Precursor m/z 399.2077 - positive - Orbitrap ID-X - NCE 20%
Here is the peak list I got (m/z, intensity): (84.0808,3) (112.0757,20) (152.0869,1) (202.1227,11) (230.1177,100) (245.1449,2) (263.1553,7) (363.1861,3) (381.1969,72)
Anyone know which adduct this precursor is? [M+H]+
Formula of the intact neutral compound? C23H27FN2O3
Predicted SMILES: CC(O)(CNC(=O)C1CCCN(C(=O)Cc2ccccc2)C1)c1ccc(F)cc1
